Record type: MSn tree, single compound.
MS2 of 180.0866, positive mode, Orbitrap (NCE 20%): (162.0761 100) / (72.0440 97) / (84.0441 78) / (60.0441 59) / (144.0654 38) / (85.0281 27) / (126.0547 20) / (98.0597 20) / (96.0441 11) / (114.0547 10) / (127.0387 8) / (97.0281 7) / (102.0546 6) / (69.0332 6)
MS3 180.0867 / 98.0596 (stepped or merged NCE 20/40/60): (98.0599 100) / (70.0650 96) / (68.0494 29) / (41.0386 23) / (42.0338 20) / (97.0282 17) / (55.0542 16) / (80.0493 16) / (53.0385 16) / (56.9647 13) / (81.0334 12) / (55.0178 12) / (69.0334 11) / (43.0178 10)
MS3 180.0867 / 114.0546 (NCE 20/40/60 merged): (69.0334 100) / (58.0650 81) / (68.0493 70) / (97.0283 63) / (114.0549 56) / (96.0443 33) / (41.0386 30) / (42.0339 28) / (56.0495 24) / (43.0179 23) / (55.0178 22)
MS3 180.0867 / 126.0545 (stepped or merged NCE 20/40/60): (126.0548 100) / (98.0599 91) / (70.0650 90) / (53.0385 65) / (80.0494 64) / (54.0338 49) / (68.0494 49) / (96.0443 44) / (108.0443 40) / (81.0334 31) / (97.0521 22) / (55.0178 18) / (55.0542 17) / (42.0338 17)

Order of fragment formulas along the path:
C6H14NO5+, minus CH6O4 gives C5H8NO+
C6H14NO5+, minus CH6O3 gives C5H8NO2+
C6H14NO5+, minus H6O3 gives C6H8NO2+
- Anyone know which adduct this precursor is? [M+H]+
- What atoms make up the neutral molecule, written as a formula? C6H13NO5
- Which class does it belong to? Organooxygen compounds
- Translate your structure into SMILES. OC(C=O)C(N)C(O)C(O)CO
- Compound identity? Kanosamine
